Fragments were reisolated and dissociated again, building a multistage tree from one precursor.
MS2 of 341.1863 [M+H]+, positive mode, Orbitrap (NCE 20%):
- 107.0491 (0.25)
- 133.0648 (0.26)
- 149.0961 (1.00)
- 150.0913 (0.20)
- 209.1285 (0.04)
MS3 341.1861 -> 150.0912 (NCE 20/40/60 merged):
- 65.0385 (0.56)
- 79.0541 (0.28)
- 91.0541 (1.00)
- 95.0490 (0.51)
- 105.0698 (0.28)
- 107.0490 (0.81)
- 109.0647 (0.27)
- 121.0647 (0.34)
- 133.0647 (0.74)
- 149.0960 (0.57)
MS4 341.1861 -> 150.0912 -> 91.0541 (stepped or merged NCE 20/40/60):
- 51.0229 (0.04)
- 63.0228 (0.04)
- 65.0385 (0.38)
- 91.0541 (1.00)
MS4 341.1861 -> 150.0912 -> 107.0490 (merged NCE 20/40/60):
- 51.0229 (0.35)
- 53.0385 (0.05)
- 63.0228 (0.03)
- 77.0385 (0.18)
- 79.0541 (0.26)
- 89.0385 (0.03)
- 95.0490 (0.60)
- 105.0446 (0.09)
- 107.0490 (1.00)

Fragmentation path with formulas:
C20H25N2O3+ -(C11H13NO2)-> C9H12NO+ -(C2H5NO)-> C7H7+
C20H25N2O3+ -(C11H13NO2)-> C9H12NO+ -(C2H5N)-> C7H7O+
- Suggest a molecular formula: C20H24N2O3
- Structure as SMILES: c1cccc2c1CC(O)C2NC(=O)NCc1ccccc1OC(C)C
